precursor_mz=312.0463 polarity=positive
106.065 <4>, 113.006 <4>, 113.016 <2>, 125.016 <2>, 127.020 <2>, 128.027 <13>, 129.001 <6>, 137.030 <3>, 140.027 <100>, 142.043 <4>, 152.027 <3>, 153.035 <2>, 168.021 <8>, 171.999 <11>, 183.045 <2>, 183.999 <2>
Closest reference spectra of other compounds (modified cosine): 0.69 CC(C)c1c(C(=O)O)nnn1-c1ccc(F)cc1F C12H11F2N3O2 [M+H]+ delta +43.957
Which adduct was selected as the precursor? [M+H]+
Calculate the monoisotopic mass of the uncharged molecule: 311.0383
Candidate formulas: C14H14ClNO3S (+2.4 ppm), C12H16ClF2NS2 (+3.0 ppm), C9H14NO9P (-5.1 ppm); 75 CHNOPSFCl formulas within 10 ppm
Neutral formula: C14H14ClNO3S
Which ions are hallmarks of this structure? 125.016 = chlorobenzyl
Total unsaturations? 8
What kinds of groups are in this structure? amide, benzene ring, furan, aryl chloride
Best-matching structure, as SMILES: c1(C)cc(Cl)ccc1NC(=O)CS(=O)c1ccoc1C
MS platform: Bruker timsTOF Pro 2
Collision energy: 40 eV
